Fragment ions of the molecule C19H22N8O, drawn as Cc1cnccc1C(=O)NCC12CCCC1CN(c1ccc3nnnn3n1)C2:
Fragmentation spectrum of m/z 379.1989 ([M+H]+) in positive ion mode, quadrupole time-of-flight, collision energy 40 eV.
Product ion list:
92.0500;0.40 C6H6N+|93.0706;0.05 C7H9+|94.0656;0.04 C6H8N+|95.0863;0.05 C7H11+|105.0708;0.04 C8H9+|110.0970;0.17 C7H12N+|120.0452;0.82 C7H6NO+|122.0973;0.34 C8H12N+|137.0719;0.10 C7H9N2O+|145.0766;0.11 C9H9N2+|
146.0846;0.15 C9H10N2+|146.0970;0.05|149.0725;0.14 C8H9N2O+|159.0931;0.05 C10H11N2+|160.1131;0.13|173.1083;0.06 C11H13N2+|187.1236;0.04 C12H15N2+|213.1394;0.05 C14H17N2+|258.1608;1.00 C15H20N3O+|296.1762;0.03
CCS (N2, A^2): 183.3
